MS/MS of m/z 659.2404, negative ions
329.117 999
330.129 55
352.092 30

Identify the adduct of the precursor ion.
[2M-H]-
Identify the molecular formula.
C15H15FN6O2
Fragmentation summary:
329.117 C15H14FN6O2-
Instrument:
Bruker timsTOF Pro 2
CE:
20 eV
CCS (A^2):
242.2
